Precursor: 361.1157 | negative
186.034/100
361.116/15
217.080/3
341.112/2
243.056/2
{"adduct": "[M-H]-", "neutral_mass": "362.1224", "candidate_formulas": "C14H20F2N4O3S (+1.5 ppm), C14H23FN4O2S2 (-4.6 ppm), C11H24FN2O8P (-6.8 ppm), C14H17F3N4O4 (+7.7 ppm), C11H22Cl2F2N6O (+8.2 ppm); 107 CHNOPSFCl formulas within 10 ppm", "formula": "C14H20F2N4O3S", "precursor_ion": "C14H19F2N4O3S-", "smiles": "O=C(COc1nsnc1N1CCOCC1)NCC1CCCC1(F)F", "instrument": "Bruker timsTOF Pro 2", "collision_energy": "20 eV", "ccs": "179.4"}
